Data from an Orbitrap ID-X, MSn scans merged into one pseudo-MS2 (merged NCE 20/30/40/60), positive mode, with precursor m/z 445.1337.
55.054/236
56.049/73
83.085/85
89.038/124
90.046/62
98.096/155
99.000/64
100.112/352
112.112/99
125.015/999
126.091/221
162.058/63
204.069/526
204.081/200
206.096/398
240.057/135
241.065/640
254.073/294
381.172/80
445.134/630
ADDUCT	[M+H]+
NEUTRAL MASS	444.1274
FORMULA	C23H25ClN2O3S
DIAGNOSTIC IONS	125.015 = chlorobenzyl
SMILES	c1ccc2c(S(=O)(=O)CC(=O)N3CCC(C)CC3)cn(Cc3ccccc3Cl)c2c1
